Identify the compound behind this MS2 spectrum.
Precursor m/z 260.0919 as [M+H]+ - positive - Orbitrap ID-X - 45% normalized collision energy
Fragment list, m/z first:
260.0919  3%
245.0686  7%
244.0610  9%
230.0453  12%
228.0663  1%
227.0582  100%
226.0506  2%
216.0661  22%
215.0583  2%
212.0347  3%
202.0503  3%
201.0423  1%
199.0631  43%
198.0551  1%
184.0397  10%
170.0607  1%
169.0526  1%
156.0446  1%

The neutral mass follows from [M+H]+ as 260.0919 - 1.0073 = 259.0846 Da.
Note: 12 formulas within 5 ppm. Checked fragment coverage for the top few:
C6H15ClFN5O3 -0.5 ppm, 96%
C14H13NO4 +0.6 ppm, 98%
C12H15F2NOS +1.5 ppm, 74%
C8H14N5O3P +4.6 ppm, 39%
Scoring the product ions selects C14H13NO4 (mass error +0.6 ppm, RDBE 9).
Subformula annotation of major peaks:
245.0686 C13H11NO4+, loss of a methyl radical (CH3)
244.0610 C13H10NO4+, loss of CH4
230.0453 C12H8NO4+, loss of C2H6
227.0582 C13H9NO3+, loss of CH5O
216.0661 C12H10NO3+, loss of C2H4O
199.0631 C12H9NO2+, loss of C2H5O2
184.0397 C11H6NO2+, loss of C3H8O2
Any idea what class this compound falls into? Furanoquinolines
Which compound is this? Skimmianine, C14H13NO4, SMILES c1cc2c(OC)c3ccc(OC)c(OC)c3nc2o1.
